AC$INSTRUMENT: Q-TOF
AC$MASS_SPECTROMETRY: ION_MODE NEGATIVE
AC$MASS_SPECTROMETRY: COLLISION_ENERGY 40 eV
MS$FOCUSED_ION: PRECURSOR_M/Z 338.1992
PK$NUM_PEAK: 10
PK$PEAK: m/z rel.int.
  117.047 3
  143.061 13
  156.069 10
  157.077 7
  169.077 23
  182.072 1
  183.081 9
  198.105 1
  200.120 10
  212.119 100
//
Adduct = [M-H]-
Neutral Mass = 339.2059
Formula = C19H25N5O
Precursor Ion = C19H24N5O-
Fragments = 212.119 C13H14N3-, 200.120 C12H14N3-, 169.077 C11H9N2-, 156.069 C10H8N2-, 143.061 C9H7N2-
Smiles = CCCCc1noc(CN2CCC(c3nc4ccccc4[nH]3)CC2)n1
Name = 2-{1-[(3-butyl-1,2,4-oxadiazol-5-yl)methyl]piperidin-4-yl}-1H-1,3-benzodiazole
